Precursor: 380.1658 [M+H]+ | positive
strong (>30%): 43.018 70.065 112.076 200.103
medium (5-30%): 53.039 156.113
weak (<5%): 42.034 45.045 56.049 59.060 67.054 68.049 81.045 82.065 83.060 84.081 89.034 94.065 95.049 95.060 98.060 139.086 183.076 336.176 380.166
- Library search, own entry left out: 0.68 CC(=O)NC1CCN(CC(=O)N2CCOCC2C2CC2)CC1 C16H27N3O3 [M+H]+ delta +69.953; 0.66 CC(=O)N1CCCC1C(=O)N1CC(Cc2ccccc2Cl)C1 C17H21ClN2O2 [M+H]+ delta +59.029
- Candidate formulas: C14H25N3O9 (-1.5 ppm), C17H23FN5O2P (+3.1 ppm), C16H19F2N7O2 (+4.5 ppm); 41 CHNOPSFCl formulas within 5 ppm
- Formula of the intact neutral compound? C14H25N3O9
- Major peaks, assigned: 200.103 C8H14N3O3+, 156.113 C7H14N3O+, 112.076 C6H10NO+, 98.060 C5H8NO+, 70.065 C4H8N+, 59.060 C2H7N2+, 53.039 C4H5+, 43.018 C2H3O+
- Into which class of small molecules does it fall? Organic oxygen compounds > Organooxygen compounds > Carbohydrates and carbohydrate conjugates
- Name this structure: Kasuminl
- Which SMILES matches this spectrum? CC1OC(OC2C(O)C(O)C(O)C(O)C2O)C(N)CC1N=C(N)C(=O)O
- Which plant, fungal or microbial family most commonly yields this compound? Streptomycetaceae
- Instrument: Orbitrap ID-X, MSn scans merged into one pseudo-MS2
- Which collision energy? NCE 15/20/40/60 merged
